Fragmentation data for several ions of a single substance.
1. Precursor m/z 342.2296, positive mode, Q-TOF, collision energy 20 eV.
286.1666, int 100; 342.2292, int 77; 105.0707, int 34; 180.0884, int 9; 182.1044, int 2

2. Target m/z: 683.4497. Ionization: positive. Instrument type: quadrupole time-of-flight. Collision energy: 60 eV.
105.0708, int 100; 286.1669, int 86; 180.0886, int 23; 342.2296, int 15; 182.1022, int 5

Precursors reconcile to 341.2223 from 342.2296 as [M+H]+, 341.2212 from 683.4497 as [2M+H]+.
Question: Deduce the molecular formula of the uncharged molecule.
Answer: C19H27N5O
Question: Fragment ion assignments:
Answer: from the [2M+H]+ precursor, 342.2296 C19H28N5O+, 286.1669 C15H20N5O+, 182.1022 C7H12N5O+, 180.0886 C7H10N5O+, 105.0708 C8H9+
Question: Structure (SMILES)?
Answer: Cc1ccccc1CN1CCN(C(=O)c2ncn(C(C)(C)C)n2)CC1
